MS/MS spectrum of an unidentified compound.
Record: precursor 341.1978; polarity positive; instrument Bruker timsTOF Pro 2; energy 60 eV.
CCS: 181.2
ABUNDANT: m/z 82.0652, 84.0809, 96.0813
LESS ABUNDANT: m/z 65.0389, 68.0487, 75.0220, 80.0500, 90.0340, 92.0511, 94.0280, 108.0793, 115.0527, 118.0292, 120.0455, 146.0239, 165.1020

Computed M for [M+H]+: 341.1978 - 1.0073 = 340.1905
We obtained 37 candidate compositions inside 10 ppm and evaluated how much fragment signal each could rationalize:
C16H25FN4O3 -1.6 ppm, 93%
C19H24N4O2 +1.8 ppm, 93%
C14H25ClN8 +4.3 ppm, 93%
C15H20N10 +9.7 ppm, 93%
The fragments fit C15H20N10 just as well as C19H24N4O2, but the true formula is C19H24N4O2 (+1.8 ppm, RDBE 10).
Given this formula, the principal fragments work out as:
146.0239 C8H4NO2+, loss of C11H21N3
120.0455 C7H6NO+, loss of C12H19N3O
118.0292 C7H4NO+, loss of C12H21N3O
94.0280 C5H4NO+, loss of C14H21N3O
90.0340 C6H4N+, loss of C13H21N3O2
84.0809 C5H10N+, loss of C14H15N3O2; tetrahydropyridinium (piperidine type)
82.0652 C5H8N+, loss of C14H17N3O2
80.0500 C5H6N+, loss of C14H19N3O2
75.0220 C6H3+, loss of C13H22N4O2
Product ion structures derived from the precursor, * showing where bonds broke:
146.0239 *C(=O)Nc1cccc(C(*)=O)c1
94.0280 *C(=O)c1cccn1*
90.0340 *Nc1cccc(*)c1
84.0809 *C1CCNCC1
The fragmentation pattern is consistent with c1c(NC(=O)c2cccn2C2CCNCC2)cccc1C(=O)N(C)C, formula C19H24N4O2.
